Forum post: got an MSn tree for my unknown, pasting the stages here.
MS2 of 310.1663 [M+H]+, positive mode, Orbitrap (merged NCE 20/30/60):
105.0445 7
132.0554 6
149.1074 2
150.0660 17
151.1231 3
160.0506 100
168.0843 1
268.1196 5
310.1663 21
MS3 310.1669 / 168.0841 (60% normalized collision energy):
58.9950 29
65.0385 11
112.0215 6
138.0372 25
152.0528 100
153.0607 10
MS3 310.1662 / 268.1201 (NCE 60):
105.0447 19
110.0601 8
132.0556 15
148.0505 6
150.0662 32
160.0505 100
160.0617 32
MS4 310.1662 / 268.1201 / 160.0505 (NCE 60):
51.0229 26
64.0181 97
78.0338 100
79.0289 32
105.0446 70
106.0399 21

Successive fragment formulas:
C17H20N5O+, minus C3H6 gives C14H14N5O+, minus C6H8N2 gives C8H6N3O+
Q: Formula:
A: C17H19N5O
Q: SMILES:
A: Cc1[nH]nc2ncc(C(=O)N(Cc3ccccn3)C(C)C)cc12
